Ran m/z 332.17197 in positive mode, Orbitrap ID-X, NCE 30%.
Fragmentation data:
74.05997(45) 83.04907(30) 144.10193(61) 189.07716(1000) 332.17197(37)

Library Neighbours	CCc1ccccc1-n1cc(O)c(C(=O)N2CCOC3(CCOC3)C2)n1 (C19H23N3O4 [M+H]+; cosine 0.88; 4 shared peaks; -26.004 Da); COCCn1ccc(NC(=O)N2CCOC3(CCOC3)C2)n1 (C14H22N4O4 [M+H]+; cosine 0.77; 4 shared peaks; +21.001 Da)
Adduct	[M+H]+
Formula	C16H21N5O3
Fragments	189.07716 C9H9N4O+, 144.10193 C7H14NO2+, 83.04907 C5H7O+, 74.05997 C3H8NO+
Smiles	Cc1nn(C)c2ncc(NC(=O)N3CCOC4(CCOC4)C3)cc12
